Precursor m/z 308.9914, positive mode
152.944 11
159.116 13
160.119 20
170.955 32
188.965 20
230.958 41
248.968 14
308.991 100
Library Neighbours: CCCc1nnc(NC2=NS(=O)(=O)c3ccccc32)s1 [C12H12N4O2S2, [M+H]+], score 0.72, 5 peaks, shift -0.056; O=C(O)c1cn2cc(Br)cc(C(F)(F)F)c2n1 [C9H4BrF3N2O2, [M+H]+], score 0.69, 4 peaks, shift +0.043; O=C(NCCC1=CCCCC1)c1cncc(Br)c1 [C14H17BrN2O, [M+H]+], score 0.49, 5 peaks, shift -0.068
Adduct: [M+H]+
Formula: C13H9ClN2OS2
Smiles: CSc1nc2scc(-c3ccc(Cl)cc3)c2c(=O)[nH]1
Instrument: Orbitrap ID-X
Collision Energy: NCE 20
